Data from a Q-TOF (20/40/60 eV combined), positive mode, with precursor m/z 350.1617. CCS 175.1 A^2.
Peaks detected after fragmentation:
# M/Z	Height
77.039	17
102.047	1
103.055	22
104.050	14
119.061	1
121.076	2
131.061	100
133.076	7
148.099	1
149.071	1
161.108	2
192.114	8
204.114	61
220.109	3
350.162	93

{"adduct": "[M+H]+", "neutral_mass": "349.1539", "candidate_formulas": "C12H24F4N3O2P (+0.6 ppm), C19H19N5O2 (+1.6 ppm), C15H25ClFN3O3 (-6.9 ppm), C11H26ClF2N5OS (+8.5 ppm); 55 CHNOPSFCl formulas within 10 ppm", "formula": "C19H19N5O2", "fragments": "204.114 C11H14N3O+; 131.061 C8H7N2+; 103.055 C8H7+", "diagnostic_ions": "77.039 = phenyl", "smiles": "c1ccc(N2CCCNC2=O)cc1NC(=O)Cn1ncc2ccccc21"}
